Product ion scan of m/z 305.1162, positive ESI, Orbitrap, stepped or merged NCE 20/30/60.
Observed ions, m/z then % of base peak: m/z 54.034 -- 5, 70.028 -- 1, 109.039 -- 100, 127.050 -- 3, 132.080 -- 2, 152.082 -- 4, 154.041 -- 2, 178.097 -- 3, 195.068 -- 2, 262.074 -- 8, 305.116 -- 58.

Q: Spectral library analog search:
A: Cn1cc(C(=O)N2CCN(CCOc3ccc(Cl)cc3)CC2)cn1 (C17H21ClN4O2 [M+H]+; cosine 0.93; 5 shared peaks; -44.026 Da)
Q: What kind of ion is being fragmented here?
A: [M+H]+
Q: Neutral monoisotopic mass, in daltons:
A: 304.1091
Q: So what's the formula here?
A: C15H17ClN4O
Q: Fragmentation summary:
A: 262.074 C13H13ClN3O+, 109.039 C5H5N2O+, 54.034 C3H4N+
Q: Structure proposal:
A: Cn1nccc1C(=O)N1CCN(c2ccc(Cl)cc2)CC1
